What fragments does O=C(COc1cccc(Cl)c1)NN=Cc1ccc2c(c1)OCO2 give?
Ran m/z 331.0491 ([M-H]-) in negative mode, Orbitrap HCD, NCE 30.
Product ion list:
- Abundant, >30%: 126.9949 [C6H4ClO-],184.0161
- Less abundant, 5-30%: 126.0109,273.0426 [C14H10ClN2O2-]
- Low abundance, <5%: 244.0398
